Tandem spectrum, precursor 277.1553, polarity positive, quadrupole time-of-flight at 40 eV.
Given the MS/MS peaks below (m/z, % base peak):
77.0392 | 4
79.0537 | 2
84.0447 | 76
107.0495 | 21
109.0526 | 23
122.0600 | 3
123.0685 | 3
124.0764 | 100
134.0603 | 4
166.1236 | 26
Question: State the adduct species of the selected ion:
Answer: [M+H]+
Question: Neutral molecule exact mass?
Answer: 276.1474
Question: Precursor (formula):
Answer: C15H21N2O3+
Question: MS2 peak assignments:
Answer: 166.1236 C10H16NO+; 124.0764 C7H10NO+; 107.0495 C7H7O+; 84.0447 C4H6NO+; 77.0392 C6H5+
Question: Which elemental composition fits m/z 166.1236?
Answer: C10H16NO+
Question: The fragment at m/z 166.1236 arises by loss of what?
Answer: C5H5NO2
Question: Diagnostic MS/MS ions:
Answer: 77.0392 = phenyl
Question: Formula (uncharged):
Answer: C15H20N2O3
Question: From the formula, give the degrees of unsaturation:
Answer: 7
Question: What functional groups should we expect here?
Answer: amide; lactam; benzene ring
Question: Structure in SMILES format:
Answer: Cc1cc(NC(=O)C2CCC(=O)N2)ccc1OC(C)C
